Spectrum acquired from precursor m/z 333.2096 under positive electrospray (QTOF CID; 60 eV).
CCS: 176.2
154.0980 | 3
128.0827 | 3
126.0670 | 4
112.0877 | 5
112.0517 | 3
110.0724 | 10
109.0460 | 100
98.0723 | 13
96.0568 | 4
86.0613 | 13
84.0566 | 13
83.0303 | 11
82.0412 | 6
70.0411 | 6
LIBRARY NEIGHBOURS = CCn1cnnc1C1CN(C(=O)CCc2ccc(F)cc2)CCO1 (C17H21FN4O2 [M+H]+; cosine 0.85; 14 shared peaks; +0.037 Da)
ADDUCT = [M+H]+
FORMULA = C18H25FN4O
FRAGMENTS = 109.0460 C7H6F+, 98.0723 C4H8N3+, 86.0613 C4H8NO+, 84.0566 C3H6N3+, 70.0411 C2H4N3+
SMILES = CCn1cnnc1C1CN(C(C)CCc2cccc(F)c2)CCO1
